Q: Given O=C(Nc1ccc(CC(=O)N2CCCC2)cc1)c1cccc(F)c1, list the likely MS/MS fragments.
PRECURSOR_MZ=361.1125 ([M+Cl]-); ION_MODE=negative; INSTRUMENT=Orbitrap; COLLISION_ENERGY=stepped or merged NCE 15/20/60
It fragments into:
144.0014 100
314.9900 73
325.1352 53 C19H18FN2O2-
